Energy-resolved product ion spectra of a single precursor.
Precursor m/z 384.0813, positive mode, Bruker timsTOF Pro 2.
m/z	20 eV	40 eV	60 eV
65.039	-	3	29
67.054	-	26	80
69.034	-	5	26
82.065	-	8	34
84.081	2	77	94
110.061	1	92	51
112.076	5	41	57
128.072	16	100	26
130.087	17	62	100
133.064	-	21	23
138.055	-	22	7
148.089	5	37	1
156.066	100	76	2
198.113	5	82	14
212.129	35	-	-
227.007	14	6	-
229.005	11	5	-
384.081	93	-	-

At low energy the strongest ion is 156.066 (C7H10NO3+), but at high energy 130.087 (C6H12NO2+) outgrows it.
- Adduct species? [M+H]+
- Can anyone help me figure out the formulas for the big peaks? 227.007 C10H12BrO+, 212.129 C11H18NO3+, 198.113 C10H16NO3+, 156.066 C7H10NO3+, 148.089 C10H12O+, 138.055 C7H8NO2+, 130.087 C6H12NO2+, 128.072 C6H10NO2+
- Composition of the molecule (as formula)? C17H22BrNO4
- Report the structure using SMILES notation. CC(C)C(Oc1ccccc1Br)C(=O)N1CCC(C(=O)O)CC1
